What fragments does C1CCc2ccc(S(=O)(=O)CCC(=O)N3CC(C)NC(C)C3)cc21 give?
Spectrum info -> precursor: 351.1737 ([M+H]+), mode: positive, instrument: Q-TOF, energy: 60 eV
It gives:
Strong [above 30% of base peak] at m/z 116.063 [C9H8+]	165.038 [C9H9OS+].
Medium [5-30%] at m/z 98.097 [C6H12N+]	112.076 [C6H10NO+]	115.055 [C9H7+]	115.124 [C6H15N2+]	137.043 [C8H9S+]	147.027 [C9H7S+].
Collision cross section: 183.3
